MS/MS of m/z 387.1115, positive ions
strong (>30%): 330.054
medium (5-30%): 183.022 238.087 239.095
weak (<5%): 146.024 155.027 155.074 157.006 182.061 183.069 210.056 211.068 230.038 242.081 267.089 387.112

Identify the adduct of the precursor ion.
[M+H]+
What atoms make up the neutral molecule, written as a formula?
C20H19ClN2O4
Annotate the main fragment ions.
330.054 C17H13ClNO4+; 238.087 C15H12NO2+; 183.022 C9H8ClO2+
Can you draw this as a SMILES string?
O=C(Cc1cc(Cl)c2c(c1)OCCO2)Nc1cccc(C(=O)NC2CC2)c1
Instrument:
Bruker timsTOF Pro 2
Which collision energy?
20/40/60 eV combined
CCS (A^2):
203.2
